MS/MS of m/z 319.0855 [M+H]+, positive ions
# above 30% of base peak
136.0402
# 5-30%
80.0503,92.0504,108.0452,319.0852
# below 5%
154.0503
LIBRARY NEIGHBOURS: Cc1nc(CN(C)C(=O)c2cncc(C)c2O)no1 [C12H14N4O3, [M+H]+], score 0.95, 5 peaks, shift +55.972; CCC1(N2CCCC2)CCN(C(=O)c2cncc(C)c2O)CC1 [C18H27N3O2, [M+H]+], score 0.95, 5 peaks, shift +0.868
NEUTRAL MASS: 318.0771
FORMULA: C16H15ClN2O3
FRAGMENTS: 136.0402 C7H6NO2+, 108.0452 C6H6NO+, 92.0504 C6H6N+, 80.0503 C5H6N+
SMILES: Cc1cc(=O)c(C(=O)N2CC(C)Oc3c(Cl)cccc32)c[nH]1
INSTRUMENT: Bruker timsTOF Pro 2
COLLISION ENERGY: stepped 20/40/60 eV
CCS: 172.2
